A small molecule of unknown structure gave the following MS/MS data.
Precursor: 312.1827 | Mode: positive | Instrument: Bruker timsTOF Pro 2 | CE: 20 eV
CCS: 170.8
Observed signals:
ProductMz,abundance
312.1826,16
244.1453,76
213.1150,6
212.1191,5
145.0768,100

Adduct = [M+H]+
Neutral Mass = 311.1746
Precursor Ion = C17H22N5O+
Fragments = 244.1453 C14H18N3O+, 212.1191 C13H14N3+, 145.0768 C9H9N2+
Formula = C17H21N5O
Rdbe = 10
Groups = methoxy, tertiary amine, benzene ring, pyrrolidine, imidazole
Smiles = COC1CC(c2ncc[nH]2)N(Cc2ccc3c(c2)ncn3C)C1
Name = 5-{[(4R)-2-(1H-imidazol-2-yl)-4-methoxypyrrolidin-1-yl]methyl}-1-methyl-1H-1,3-benzodiazole
